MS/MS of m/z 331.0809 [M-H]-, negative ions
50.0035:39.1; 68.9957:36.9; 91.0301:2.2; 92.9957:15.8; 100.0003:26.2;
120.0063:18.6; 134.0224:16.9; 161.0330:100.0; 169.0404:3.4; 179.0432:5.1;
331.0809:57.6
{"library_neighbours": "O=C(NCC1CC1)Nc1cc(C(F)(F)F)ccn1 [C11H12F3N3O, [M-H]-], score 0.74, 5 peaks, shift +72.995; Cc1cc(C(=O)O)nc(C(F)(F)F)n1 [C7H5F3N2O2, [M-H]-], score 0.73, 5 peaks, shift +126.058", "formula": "C16H11F3N4O", "fragments": "169.0404 C10H5N2O-, 161.0330 C6H4F3N2-, 68.9957 CF3-", "smiles": "Cc1nc(C(=O)Nc2cccc3ncccc23)cc(C(F)(F)F)n1", "instrument": "Orbitrap ID-X, MSn scans merged into one pseudo-MS2", "collision_energy": "stepped or merged NCE 20/40/45/60"}
